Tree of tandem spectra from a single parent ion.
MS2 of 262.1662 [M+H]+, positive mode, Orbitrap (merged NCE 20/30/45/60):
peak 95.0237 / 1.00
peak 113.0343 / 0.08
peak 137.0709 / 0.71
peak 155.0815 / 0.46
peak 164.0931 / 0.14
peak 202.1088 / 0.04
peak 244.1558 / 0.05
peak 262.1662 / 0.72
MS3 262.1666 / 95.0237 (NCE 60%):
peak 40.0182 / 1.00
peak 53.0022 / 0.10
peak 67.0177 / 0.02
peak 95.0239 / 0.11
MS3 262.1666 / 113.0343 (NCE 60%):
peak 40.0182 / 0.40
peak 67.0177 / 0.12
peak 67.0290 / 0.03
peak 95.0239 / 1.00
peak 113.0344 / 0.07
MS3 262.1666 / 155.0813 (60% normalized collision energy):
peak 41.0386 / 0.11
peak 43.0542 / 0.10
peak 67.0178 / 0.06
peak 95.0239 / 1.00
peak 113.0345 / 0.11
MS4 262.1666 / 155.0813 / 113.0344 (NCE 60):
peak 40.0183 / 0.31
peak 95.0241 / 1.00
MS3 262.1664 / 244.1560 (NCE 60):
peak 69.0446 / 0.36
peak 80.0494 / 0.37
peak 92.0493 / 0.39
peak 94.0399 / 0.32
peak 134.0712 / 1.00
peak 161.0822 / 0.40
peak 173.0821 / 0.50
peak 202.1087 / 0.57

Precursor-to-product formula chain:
C13H20N5O+, minus C9H17N3 gives C4H3N2O+
C13H20N5O+, minus H2O gives C13H18N5+
What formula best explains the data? C13H19N5O. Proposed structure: CCc1nn(C)cc1NC(=O)c1ccn(C(C)C)n1.
